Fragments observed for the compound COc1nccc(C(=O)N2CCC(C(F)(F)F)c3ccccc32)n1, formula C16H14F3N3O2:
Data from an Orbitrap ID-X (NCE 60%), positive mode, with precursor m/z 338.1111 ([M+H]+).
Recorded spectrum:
>30%: 109.0392 [C5H5N2O+]. 5-30%: 54.0335 [C3H4N+] / 66.0334 / 81.0443 [C4H5N2+] / 82.0283 / 95.0236 [C4H3N2O+] / 132.0803 [C9H10N+] / 264.0629.
